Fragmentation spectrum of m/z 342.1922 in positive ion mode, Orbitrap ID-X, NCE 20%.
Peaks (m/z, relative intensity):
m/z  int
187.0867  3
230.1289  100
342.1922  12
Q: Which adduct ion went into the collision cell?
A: [M+H]+
Q: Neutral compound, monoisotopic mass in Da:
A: 341.1852
Q: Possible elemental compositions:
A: C18H23N5O2 (-0.7 ppm), C10H25ClFN9O (-1.6 ppm), C15H24FN5O3 (-4.1 ppm); 15 CHNOPSFCl formulas within 5 ppm
Q: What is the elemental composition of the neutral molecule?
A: C18H23N5O2
Q: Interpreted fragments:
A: 230.1289 C13H16N3O+
Q: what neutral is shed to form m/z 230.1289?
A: C5H8N2O
Q: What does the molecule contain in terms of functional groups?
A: tertiary amine; benzene ring; piperidine; imidazole
Q: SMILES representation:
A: C1CN(Cc2nc(C(C)C)no2)CCC1n1c(=O)[nH]c2ccccc21
